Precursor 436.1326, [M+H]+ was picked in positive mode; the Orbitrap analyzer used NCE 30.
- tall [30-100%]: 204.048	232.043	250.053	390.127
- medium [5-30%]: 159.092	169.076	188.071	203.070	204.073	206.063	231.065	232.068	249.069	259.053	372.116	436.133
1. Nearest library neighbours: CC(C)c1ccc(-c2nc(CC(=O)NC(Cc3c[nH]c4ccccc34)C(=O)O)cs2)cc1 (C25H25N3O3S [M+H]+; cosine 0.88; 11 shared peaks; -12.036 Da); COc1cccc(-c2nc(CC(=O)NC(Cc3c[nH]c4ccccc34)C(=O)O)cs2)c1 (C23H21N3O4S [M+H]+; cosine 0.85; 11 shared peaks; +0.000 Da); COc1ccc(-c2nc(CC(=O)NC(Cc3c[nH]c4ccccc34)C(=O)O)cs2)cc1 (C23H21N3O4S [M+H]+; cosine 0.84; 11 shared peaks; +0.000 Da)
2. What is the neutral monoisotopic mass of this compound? 435.1253
3. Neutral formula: C23H21N3O4S
4. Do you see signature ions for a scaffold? 159.092 = tryptophan immonium
5. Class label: Organic acids and derivatives > Carboxylic acids and derivatives
6. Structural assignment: COc1ccccc1-c1nc(CC(=O)NC(Cc2c[nH]c3ccccc23)C(=O)O)cs1
